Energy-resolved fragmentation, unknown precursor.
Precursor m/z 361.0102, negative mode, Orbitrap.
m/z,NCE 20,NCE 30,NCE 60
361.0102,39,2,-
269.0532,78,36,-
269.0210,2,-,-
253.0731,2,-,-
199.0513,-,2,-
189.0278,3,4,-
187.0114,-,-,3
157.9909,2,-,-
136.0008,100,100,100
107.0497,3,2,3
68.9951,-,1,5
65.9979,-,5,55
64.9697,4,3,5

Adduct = [M-H]-
Formula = C13H9F3N2O5S
Smiles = N(Cc1ccco1)S(=O)(=O)c1ccc(-c2cc(C(F)(F)F)on2)o1
Name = N-[(FURAN-2-YL)METHYL]-5-[5-(TRIFLUOROMETHYL)-1,2-OXAZOL-3-YL]FURAN-2-SULFONAMIDE
